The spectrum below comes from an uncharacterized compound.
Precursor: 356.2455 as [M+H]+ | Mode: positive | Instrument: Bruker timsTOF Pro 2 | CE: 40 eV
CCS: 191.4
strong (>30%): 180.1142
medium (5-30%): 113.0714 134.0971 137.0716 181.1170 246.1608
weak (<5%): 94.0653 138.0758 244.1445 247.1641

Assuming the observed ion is [M+H]+, M is 356.2455 - 1.0073 = 355.2382 Da.
Formula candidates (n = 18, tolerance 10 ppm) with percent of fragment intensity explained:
C17H30FN5O2 -0.4 ppm, 76%
C18H34N3O2P -1.8 ppm, 85%
C20H29N5O +2.9 ppm, 90%
C15H29F4N5 +6.5 ppm, 78%
The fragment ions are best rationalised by C20H29N5O (delta +2.9 ppm, RDBE 9).
Candidate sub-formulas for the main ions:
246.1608 C14H20N3O+, loss of C6H10N2
180.1142 C9H14N3O+, loss of C11H16N2
137.0716 C7H9N2O+, loss of C13H21N3
134.0971 C9H12N+, loss of C11H18N4O
113.0714 C5H9N2O+, loss of C15H21N3
Rough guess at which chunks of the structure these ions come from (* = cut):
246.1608 *C(=O)NCCN1CCN(c2cccc(C)c2)CC1
180.1142 *CCNC(=O)N1CCC(C#N)CC1
137.0716 *C(=O)N1CCC(C#N)CC1
What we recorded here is 4-cyano-N-{2-[4-(3-methylphenyl)piperazin-1-yl]ethyl}piperidine-1-carboxamide, with formula C20H29N5O and SMILES Cc1cccc(N2CCN(CCNC(=O)N3CCC(C#N)CC3)CC2)c1.
